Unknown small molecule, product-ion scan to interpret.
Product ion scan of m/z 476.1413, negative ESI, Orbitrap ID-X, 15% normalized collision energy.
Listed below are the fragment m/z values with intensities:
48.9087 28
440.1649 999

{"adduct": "[M+Cl]-", "neutral_mass": "441.1722", "precursor_ion": "C23H27ClN3O4S-", "fragments": "440.1649 C23H26N3O4S-", "neutral_losses": "ClH (hydrogen chloride) to 440.1649", "formula": "C23H27N3O4S", "rdbe": "12", "groups": "amide, aniline nitrogen, sulfonamide, benzene ring", "name": "N-(3-ETHYL-4-{4-METHYL-3-[(2,4,6-TRIMETHYLPHENYL)SULFAMOYL]PHENYL}-1,2-OXAZOL-5-YL)ACETAMIDE", "smiles": "o1nc(CC)c(-c2ccc(C)c(S(=O)(=O)Nc3c(C)cc(C)cc3C)c2)c1NC(C)=O"}
